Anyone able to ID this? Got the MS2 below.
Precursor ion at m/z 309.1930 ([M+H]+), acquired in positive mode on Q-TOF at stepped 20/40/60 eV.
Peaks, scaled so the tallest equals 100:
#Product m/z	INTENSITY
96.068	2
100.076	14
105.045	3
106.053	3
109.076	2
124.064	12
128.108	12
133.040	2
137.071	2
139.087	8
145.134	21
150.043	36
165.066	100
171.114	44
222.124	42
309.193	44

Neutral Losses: C4H9NO (morpholine) to 222.124
Formula: C15H24N4O3
Rdbe: 6
Smiles: COc1ncc(C)cc1NC(=O)NCCCN1CCOCC1
